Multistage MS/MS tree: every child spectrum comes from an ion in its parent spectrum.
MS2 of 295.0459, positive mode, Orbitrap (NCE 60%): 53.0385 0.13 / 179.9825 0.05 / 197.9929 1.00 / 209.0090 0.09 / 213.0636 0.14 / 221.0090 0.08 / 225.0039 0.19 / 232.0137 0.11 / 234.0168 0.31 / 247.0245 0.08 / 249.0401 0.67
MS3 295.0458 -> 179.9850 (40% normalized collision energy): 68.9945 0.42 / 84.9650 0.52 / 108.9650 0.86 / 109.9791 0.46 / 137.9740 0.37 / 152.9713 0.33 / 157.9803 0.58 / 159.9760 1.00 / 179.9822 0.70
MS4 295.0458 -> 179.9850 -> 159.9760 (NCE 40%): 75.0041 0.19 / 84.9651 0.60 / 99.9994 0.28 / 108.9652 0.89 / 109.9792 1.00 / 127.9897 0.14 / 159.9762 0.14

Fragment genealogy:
C11H11ClF3N2O2+ -(C3H8F3N)-> C8H3ClNO2+
ADDUCT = [M+H]+
FORMULA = C11H10ClF3N2O2
SMILES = C(F)(F)(F)c1cnc(N2CCCC2C(=O)O)c(Cl)c1
